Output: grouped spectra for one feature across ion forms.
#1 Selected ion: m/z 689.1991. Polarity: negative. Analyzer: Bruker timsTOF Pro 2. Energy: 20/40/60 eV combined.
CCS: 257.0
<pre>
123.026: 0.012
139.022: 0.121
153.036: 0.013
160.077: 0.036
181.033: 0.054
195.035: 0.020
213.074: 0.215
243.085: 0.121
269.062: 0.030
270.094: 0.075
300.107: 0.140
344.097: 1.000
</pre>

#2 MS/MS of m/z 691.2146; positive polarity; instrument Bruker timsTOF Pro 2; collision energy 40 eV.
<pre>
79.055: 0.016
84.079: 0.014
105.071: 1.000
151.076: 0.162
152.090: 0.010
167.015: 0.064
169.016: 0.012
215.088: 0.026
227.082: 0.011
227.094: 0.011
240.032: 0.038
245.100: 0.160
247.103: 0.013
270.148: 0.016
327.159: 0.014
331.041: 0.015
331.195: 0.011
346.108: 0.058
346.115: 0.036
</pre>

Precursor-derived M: 345.1032 from 689.1991 as [2M-H]-, 345.1037 from 691.2146 as [2M+H]+.
formula: C18H19NO4S
fragments: from the [2M+H]+ precursor, 240.032 C10H10NO4S+; 167.015 C8H7O2S+; 105.071 C8H9+
smiles: Cc1ccc(CN(CC(=O)O)C(=O)c2cc3c(s2)CCOC3)cc1
name: 2-{N-[(4-methylphenyl)methyl]-1-{4H,6H,7H-thieno[3,2-c]pyran-2-yl}formamido}acetic acid
